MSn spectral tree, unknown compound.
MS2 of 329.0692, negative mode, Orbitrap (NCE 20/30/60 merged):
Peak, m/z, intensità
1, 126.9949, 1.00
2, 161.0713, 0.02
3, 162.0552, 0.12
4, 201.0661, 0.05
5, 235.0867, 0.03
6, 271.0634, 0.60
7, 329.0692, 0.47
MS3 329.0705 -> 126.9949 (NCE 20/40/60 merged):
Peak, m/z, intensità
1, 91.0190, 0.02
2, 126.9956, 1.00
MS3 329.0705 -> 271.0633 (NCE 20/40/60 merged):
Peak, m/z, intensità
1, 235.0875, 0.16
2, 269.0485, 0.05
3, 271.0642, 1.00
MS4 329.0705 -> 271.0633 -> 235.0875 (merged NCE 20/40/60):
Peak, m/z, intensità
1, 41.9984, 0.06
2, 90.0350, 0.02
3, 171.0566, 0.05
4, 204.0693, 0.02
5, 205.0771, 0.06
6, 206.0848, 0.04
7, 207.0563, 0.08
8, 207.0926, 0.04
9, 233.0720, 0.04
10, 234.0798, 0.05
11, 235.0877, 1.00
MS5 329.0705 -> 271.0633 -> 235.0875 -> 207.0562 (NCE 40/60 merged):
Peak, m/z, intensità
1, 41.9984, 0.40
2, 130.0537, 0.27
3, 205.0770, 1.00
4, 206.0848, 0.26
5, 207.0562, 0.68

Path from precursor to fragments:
C17H14ClN2O3- -(C11H10N2O2)-> C6H4ClO-
C17H14ClN2O3- -(C2H2O2)-> C15H12ClN2O- -(ClH)-> C15H11N2O- -(C2H4)-> C13H7N2O-
Precursor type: [M-H]-
Empirical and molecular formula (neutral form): C17H15ClN2O3
Elucidated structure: c1cc(OCC(=O)Nc2ccc3c(c2)CCC(=O)N3)ccc1Cl
